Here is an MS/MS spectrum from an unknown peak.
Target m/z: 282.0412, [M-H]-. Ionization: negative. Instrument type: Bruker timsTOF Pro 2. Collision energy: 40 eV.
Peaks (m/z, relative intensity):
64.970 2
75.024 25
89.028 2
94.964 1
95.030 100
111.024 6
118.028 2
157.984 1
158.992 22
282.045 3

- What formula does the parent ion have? C13H10F2NO2S-
- Neutral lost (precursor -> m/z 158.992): C7H6FN
- Formula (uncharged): C13H11F2NO2S
- Top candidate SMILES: c1ccc(S(=O)(=O)NCc2ccccc2F)cc1F
